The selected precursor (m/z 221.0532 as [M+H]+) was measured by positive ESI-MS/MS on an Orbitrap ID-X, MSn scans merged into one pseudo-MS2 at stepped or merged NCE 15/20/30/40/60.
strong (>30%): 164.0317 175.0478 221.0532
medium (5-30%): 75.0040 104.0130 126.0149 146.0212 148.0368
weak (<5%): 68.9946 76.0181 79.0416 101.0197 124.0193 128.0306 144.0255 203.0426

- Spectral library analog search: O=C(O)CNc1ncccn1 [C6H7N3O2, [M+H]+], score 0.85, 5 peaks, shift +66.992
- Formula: C8H7F3N2O2
- Which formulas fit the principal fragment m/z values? 175.0478 C7H6F3N2+, 148.0368 C6H5F3N+, 146.0212 C6H3F3N+
- Assigned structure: O=C(O)CNc1ccc(C(F)(F)F)cn1
